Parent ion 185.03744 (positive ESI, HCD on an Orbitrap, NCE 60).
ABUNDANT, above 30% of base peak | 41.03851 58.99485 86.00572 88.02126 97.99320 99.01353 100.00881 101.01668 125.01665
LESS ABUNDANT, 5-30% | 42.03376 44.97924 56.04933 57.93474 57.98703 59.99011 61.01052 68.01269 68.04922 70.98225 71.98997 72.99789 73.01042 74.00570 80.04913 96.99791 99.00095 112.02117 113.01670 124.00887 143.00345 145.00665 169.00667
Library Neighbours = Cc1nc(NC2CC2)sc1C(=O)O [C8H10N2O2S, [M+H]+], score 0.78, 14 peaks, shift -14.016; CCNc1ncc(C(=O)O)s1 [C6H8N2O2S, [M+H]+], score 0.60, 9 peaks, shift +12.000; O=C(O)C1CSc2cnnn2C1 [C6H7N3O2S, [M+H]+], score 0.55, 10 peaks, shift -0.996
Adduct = [M+H]+
Candidate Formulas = C5H10FO4P (+0.5 ppm), C7H8N2O2S (-2.6 ppm), C4H6F2N2O4 (+3.3 ppm), C5H2F2N6 (-4.0 ppm); 5 CHNOPSFCl formulas within 5 ppm
Formula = C7H8N2O2S
Fragments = 101.01668 C3H5N2S+; 97.99320 C3H2N2S+; 86.00572 C3H4NS+
Smiles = C1CC1Nc1ncc(C(=O)O)s1
